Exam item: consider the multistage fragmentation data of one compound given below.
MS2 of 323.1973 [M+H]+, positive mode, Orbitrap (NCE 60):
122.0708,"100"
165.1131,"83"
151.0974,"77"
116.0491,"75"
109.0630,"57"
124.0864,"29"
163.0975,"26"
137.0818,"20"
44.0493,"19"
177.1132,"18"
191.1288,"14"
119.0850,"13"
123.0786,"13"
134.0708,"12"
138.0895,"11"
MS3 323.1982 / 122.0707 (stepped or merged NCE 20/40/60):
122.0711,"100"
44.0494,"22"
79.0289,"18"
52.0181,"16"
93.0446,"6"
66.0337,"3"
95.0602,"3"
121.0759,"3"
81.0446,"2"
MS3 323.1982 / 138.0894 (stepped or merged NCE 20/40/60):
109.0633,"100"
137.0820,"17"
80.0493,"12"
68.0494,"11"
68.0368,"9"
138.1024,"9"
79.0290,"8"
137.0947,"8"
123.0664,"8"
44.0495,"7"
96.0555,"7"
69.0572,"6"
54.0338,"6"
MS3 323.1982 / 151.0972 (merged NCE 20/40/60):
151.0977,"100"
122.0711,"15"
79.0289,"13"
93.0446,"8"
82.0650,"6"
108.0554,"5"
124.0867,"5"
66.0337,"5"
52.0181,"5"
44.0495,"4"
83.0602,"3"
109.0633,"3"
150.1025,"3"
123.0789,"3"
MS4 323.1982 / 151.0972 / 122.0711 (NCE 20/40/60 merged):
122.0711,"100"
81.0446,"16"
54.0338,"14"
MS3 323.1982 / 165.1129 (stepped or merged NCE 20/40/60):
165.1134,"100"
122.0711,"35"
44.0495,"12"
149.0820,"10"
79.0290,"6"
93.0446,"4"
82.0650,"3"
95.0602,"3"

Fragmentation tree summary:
C18H23N6+, minus C12H15N3 gives C6H8N3+
C18H23N6+, minus C12H13N2 gives C6H10N4+
C18H23N6+, minus C11H12N2 gives C7H11N4+, minus CH3N gives C6H8N3+
C18H23N6+, minus C10H10N2 gives C8H13N4+
{"formula": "C18H22N6", "smiles": "CN(C)c1ccc(N2CCN(Cc3ccc(C#N)cc3)CC2)nn1"}
